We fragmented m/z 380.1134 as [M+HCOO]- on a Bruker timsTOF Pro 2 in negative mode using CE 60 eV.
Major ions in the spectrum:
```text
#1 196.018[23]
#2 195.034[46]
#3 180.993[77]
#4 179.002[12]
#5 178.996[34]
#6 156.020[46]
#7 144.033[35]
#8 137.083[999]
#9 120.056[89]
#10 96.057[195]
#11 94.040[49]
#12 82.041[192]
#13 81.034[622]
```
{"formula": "C15H18ClN5O2", "groups": "methoxy, urea, benzene ring, aryl chloride", "smiles": "N(Cc1ccc(Cl)cc1OC)C(=O)NC1CCc2ncnn2C1"}
